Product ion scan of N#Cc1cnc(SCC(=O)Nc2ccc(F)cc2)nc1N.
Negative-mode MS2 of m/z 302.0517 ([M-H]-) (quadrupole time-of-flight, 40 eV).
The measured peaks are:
m/z (Th)	int
65.0155	36
92.0254	842
117.0209	57
119.0357	43
132.0443	54
135.0365	999
151.0081	121
165.0238	99
228.0702	312
